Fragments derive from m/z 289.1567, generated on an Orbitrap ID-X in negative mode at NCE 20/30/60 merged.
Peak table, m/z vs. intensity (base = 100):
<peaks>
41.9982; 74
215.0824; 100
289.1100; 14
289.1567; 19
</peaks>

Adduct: [M-H]-
Neutral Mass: 290.1630
Formula: C16H22N2O3
Groups: alcohol, carbamate, benzene ring, indole
Smiles: CC(C)(C)OC(=O)NC(CO)Cc1c[nH]c2ccccc12
Name: Boc-d-tryptophanol
